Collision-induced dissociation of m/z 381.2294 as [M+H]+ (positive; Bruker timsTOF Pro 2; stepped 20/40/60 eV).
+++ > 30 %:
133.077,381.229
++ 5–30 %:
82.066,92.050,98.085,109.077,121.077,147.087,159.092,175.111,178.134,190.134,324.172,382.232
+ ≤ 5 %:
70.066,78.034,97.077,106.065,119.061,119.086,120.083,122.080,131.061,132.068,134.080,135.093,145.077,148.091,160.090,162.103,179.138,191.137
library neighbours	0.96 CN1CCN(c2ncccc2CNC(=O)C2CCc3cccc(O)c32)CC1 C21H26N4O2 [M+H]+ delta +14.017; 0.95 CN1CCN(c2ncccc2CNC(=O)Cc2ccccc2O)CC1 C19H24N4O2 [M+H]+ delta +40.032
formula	C22H28N4O2
fragments	190.134 C11H16N3+; 133.077 C8H9N2+; 121.077 C7H9N2+
smiles	Cc1cc2c(cc1C)OC(C(=O)NCc1cccnc1N1CCN(C)CC1)C2
name	5,6-dimethyl-N-{[2-(4-methylpiperazin-1-yl)pyridin-3-yl]methyl}-2,3-dihydro-1-benzofuran-2-carboxamide
